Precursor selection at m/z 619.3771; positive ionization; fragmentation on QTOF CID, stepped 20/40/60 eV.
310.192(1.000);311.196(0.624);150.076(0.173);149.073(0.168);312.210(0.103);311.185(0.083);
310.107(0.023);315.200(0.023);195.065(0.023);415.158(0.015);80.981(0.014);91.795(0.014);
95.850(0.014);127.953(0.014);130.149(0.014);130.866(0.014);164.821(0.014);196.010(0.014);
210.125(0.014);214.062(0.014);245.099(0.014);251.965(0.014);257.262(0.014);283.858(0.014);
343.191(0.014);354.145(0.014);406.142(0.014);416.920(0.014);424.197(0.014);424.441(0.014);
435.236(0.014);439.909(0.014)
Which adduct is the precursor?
[2M+H]+
Which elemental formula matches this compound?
C19H23N3O
Substructures:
amide, benzene ring, pyrazole
Any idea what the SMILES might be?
Cc1cc(C)c2c(c1)CCN(C(=O)c1cnn3c1CCCC3)C2
Name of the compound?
6,8-dimethyl-2-{4H,5H,6H,7H-pyrazolo[1,5-a]pyridine-3-carbonyl}-1,2,3,4-tetrahydroisoquinoline
